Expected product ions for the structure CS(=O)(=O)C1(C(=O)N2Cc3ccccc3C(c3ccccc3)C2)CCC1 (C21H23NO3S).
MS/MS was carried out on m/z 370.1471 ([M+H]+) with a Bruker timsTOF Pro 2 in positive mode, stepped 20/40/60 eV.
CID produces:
```text
- 71.0494 | 9
- 91.0544 | 10
- 112.0760 | 4
- 115.0545 | 40
- 161.0271 | 3
- 165.0701 | 6
- 178.0538 | 7
- 178.0780 | 36
- 191.0852 | 5
- 192.0924 | 4
- 193.1018 | 100
- 208.1117 | 6
- 234.1278 | 4
- 290.1539 | 5
- 291.1603 | 4
- 370.1479 | 22
```
Ion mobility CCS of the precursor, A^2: 180.7
